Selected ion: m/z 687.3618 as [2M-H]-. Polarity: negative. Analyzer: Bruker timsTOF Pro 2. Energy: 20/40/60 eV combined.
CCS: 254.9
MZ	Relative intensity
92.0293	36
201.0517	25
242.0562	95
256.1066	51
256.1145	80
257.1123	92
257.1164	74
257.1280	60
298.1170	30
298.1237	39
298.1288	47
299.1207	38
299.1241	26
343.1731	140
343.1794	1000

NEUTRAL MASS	344.1848
FORMULA	C18H24N4O3
FRAGMENTS	343.1794 C18H23N4O3-; 242.0562 C12H8N3O3-
GROUPS	amide, benzene ring, pyrazole
SMILES	CN(C)C(=O)COc1cccc(C(=O)Nc2ccn(C(C)(C)C)n2)c1
